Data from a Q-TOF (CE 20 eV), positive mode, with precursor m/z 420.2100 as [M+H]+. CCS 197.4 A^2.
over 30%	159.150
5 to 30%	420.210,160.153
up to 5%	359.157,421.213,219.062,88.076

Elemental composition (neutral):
C22H27F2N3O3
Main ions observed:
359.157 C20H21F2N2O2+, 159.150 C8H19N2O+
Give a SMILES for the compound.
CC1(C)CN(C(=O)NCc2ccc(Oc3ccccc3F)c(F)c2)CCN1CCO
